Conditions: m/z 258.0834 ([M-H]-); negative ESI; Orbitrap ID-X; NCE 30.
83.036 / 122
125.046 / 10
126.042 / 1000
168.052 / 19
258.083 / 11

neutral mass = 259.0917
formula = C8H13N5O5
smiles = Nc1nc(N)n(C2OC(CO)C(O)C2O)c(=O)n1
name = 6-Amino-5-azacytidine
